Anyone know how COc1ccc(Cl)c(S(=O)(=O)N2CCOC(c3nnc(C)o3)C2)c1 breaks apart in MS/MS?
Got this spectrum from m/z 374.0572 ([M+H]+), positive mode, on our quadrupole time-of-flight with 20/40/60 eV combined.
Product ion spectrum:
77.0390 11
84.0447 24
85.0400 19
111.0003 9
111.0561 6
114.0432 10
125.9876 16
138.0669 11
141.0111 28
188.9774 10
204.9717 6
276.0095 8
374.0582 100
Collision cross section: 176.7
